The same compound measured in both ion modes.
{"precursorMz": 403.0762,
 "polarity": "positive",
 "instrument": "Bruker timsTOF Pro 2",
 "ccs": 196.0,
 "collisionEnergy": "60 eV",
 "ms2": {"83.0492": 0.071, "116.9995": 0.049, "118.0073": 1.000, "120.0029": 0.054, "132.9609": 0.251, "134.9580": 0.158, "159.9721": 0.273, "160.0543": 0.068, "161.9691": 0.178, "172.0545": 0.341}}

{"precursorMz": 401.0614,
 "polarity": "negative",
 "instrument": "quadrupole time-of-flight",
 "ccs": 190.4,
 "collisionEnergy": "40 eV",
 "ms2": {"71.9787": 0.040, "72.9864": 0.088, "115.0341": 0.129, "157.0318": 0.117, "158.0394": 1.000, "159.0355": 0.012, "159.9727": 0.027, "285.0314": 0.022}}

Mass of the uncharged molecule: 402.0689 from 403.0762 as [M+H]+; 402.0687 from 401.0614 as [M-H]-.
Proposed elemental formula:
C16H20Cl2N4O2S
Major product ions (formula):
from the [M+H]+ precursor, 172.0545 C6H10N3OS+; 160.0543 C5H10N3OS+; 159.9721 C6H4Cl2N+; 118.0073 C2H4N3OS+; 83.0492 C5H7O+
SMILES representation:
CCCn1c(O)nnc1SC(C(=O)Nc1cc(Cl)ccc1Cl)C(C)C
Name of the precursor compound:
N-(2,5-dichlorophenyl)-2-[(5-hydroxy-4-propyl-4H-1,2,4-triazol-3-yl)sulfanyl]-3-methylbutanamide
